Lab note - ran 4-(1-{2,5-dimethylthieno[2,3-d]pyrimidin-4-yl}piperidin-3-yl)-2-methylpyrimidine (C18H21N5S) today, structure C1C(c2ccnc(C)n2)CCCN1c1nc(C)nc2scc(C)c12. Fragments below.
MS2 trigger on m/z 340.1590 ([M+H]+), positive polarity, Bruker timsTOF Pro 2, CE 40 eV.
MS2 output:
120.081 10
123.092 3
132.069 2
133.076 3
135.092 35
145.077 6
146.084 28
161.108 100
163.033 8
165.049 2
180.059 8
192.060 6
206.075 12
218.075 14
282.106 4
340.160 13
